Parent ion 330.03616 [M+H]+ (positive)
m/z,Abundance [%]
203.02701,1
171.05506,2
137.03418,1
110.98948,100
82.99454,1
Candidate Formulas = C11H7F3N5O2P (-0.2 ppm), C6H15Cl2F2N5O2S (-0.8 ppm), C15H11N3O2S2 (-1.2 ppm), C9H16ClF4NOS2 (-2.8 ppm), C17H12ClNO2S (+3.5 ppm); 50 CHNOPSFCl formulas within 5 ppm
Formula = C15H11N3O2S2
Precursor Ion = C15H12N3O2S2+
Fragments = 110.98948 C5H3OS+
Smiles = O=C(Nc1cccc(NC(=O)c2cccs2)n1)c1cccs1
Instrument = Orbitrap ID-X
Collision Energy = NCE 60
